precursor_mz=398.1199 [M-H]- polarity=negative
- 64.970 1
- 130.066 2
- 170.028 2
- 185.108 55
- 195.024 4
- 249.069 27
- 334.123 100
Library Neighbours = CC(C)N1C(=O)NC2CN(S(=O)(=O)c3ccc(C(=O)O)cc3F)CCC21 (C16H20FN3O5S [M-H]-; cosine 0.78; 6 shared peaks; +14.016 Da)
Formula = C17H22FN3O5S
Smiles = Cc1cc(C(=O)O)c(F)c(S(=O)(=O)N2CCC3C(C2)NC(=O)N3C(C)C)c1
Instrument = Bruker timsTOF Pro 2
Collision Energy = 20 eV
Ccs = 208.3
